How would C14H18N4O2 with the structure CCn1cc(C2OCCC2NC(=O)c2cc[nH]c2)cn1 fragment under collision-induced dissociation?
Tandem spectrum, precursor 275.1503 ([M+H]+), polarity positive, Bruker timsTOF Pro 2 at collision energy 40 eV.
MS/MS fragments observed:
94.029 999 C5H4NO+
164.119 232 C9H14N3+
152.119 212 C8H14N3+
182.129 204 C9H16N3O+
109.077 113 C6H9N2+
135.092 84 C8H11N2+
137.108 71 C8H13N2+
123.092 65 C7H11N2+
147.092 57 C9H11N2+
135.080 52
165.103 52 C9H13N2O+
119.061 43 C7H7N2+
97.077 41 C5H9N2+
137.072 38 C7H9N2O+
121.077 29 C7H9N2+
136.088 28 C7H10N3+
80.050 27 C5H6N+
107.061 22 C6H7N2+
92.050 21 C6H6N+
122.072 21 C6H8N3+
CCS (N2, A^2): 166.7
